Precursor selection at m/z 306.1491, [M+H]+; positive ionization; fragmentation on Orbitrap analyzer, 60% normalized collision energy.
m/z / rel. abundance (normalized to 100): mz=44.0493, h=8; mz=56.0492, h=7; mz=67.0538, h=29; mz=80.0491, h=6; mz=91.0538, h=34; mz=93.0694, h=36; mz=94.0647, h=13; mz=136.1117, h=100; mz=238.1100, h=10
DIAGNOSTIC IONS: 91.0538 = benzyl/tropylium
FORMULA: C20H19NO2
SMILES: c12ccccc1c(C=Nc1ccc(OCC)cc1)c(OC)cc2
